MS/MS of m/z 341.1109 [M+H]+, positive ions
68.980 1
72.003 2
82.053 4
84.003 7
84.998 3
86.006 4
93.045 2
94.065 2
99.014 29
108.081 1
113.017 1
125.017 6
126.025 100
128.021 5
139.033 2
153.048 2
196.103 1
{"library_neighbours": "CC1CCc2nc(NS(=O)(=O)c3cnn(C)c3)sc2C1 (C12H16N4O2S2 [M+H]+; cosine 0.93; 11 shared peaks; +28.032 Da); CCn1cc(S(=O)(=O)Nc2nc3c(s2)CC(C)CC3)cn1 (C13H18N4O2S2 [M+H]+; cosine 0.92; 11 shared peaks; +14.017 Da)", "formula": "C14H20N4O2S2", "precursor_ion": "C14H21N4O2S2+", "fragments": "126.025 C5H6N2S+; 125.017 C5H5N2S+; 99.014 C4H5NS+", "groups": "sulfonamide; pyrazole; thiazole", "smiles": "CCCC1CCc2nc(NS(=O)(=O)c3cnn(C)c3)sc2C1", "instrument": "Bruker timsTOF Pro 2", "collision_energy": "60 eV", "ccs": "183.5"}
